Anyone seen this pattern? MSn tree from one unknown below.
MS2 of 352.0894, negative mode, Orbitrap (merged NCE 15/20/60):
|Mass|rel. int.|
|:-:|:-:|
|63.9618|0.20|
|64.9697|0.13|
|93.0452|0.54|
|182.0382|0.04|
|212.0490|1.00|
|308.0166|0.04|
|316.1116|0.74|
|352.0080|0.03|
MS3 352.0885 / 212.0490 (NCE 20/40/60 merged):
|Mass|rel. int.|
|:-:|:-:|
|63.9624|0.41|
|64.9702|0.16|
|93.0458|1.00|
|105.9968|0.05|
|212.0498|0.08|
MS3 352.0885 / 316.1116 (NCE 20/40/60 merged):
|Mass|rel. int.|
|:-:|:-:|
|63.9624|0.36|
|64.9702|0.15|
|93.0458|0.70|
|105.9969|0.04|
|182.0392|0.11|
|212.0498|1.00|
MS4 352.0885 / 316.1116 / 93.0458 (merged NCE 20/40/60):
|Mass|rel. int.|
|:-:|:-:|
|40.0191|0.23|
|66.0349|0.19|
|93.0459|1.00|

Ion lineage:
C16H19ClN3O2S-, minus ClH gives C16H18N3O2S-, minus C11H13NO2S gives C5H5N2-
Adduct: [M+Cl]-. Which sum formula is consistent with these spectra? C16H19N3O2S. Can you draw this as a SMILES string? O=S(=O)(CCc1ccccc1)NC1CN(c2ccccn2)C1.
